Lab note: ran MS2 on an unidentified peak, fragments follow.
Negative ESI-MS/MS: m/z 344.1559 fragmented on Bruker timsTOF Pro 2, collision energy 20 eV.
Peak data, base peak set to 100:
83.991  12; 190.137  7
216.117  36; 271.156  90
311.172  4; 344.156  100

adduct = [M-H]-
formula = C17H23N5OS
smiles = CC(NC(=O)NCc1cccnc1N1CCCCC1)c1nccs1
